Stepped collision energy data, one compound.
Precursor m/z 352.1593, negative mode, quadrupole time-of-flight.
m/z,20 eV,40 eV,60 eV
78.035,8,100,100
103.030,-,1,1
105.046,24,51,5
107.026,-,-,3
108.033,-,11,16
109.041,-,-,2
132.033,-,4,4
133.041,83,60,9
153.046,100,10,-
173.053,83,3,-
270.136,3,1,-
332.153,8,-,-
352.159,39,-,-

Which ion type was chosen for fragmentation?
[M-H]-
Note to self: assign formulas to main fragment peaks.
173.053 C7H7F2N2O-; 153.046 C7H6FN2O-; 133.041 C7H5N2O-; 105.046 C6H5N2-
Composition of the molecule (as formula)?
C16H21F2N5O2
Canonical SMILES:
Cc1nn(C)c(C)c1CCNC(=O)Nc1cccnc1OCC(F)F
